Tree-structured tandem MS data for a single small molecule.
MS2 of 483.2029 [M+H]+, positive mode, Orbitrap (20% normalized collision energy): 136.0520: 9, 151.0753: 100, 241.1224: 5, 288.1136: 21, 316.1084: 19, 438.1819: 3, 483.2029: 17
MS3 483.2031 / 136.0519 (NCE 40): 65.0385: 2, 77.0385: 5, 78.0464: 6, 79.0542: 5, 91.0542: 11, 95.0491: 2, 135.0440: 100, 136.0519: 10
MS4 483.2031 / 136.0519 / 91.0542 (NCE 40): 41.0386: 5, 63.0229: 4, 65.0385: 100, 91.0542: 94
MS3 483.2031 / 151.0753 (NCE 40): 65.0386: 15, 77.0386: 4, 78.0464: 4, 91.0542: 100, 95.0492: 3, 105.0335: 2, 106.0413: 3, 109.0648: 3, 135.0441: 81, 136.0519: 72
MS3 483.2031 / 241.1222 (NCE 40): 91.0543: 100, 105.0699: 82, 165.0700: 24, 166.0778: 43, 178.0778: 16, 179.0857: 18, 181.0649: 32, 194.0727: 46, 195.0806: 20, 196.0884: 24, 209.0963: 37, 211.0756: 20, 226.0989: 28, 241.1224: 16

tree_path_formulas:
C28H27N4O4+, minus C20H19N4O2 gives C8H8O2+, minus CHO2 gives C7H7+
C28H27N4O4+, minus C19H16N4O2 gives C9H11O2+
Q: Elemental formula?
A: C28H26N4O4
Q: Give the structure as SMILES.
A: COc1cccc(CNC(=O)Cn2c3ccccc3c3ncn(Cc4ccccc4)c(=O)c32)c1OC
